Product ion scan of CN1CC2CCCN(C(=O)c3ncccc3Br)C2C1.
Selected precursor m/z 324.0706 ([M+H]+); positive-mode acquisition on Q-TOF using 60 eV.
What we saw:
ion 183.940: 0.039
ion 173.956: 0.056
ion 167.119: 0.076
ion 157.961: 0.033
ion 155.945: 1.000
ion 110.097: 0.026
ion 96.082: 0.083
ion 94.066: 0.043
ion 82.066: 0.078
ion 76.019: 0.055
